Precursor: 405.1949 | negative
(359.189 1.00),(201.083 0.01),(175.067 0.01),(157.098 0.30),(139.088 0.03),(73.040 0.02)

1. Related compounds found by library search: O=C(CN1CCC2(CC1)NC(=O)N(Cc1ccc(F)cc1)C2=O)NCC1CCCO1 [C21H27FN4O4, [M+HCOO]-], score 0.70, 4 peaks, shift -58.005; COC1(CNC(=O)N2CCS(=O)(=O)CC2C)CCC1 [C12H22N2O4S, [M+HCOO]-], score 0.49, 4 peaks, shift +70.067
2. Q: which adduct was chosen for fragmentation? [M+HCOO]-
3. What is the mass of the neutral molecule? 360.1962
4. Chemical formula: C19H25FN4O2
5. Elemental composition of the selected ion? C20H26FN4O4-
6. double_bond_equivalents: 9
7. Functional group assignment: amide; benzene ring; pyrazole; aryl fluoride
8. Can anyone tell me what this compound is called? N-[({1-[1-(4-fluorophenyl)-5-methyl-1H-pyrazol-4-yl]ethyl}carbamoyl)methyl]-2-methylbutanamide
9. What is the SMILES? CCC(C)C(=O)NCC(=O)NC(C)c1cnn(-c2ccc(F)cc2)c1C
10. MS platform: Bruker timsTOF Pro 2
11. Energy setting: 20/40/60 eV combined
12. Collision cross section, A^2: 196.4
